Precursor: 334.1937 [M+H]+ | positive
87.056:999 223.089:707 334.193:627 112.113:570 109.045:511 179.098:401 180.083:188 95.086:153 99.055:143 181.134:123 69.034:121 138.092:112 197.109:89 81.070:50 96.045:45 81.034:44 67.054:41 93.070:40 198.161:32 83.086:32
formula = C18H24FN3O2
fragments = 223.089 C11H12FN2O2+, 112.113 C7H14N+, 87.056 C3H7N2O+
diagnostic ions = 109.045 = fluorobenzyl
smiles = c1c(F)cccc1CC(=O)NCCNC(=O)N1CC2C(C1)C2(C)C
instrument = Bruker timsTOF Pro 2
collision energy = stepped 20/40/60 eV
ccs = 187.3
